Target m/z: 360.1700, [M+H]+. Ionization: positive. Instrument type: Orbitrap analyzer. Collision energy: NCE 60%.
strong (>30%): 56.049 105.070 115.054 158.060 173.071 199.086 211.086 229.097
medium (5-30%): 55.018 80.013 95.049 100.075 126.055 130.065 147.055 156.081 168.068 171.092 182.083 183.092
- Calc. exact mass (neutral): 359.1634
- Best-matching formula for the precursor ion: C22H22N3O2+
- Can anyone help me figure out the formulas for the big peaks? 211.086 C13H11N2O+, 173.071 C10H9N2O+, 105.070 C8H9+
- Annotation, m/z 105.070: C8H9+
- Neutral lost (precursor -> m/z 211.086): C9H11NO
- Formula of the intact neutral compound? C22H21N3O2
- Rings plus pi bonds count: 14
- Which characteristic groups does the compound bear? amide, benzene ring
- What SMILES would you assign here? Cc1ccccc1CC(=O)N1CC(n2nc(-c3ccccc3)ccc2=O)C1
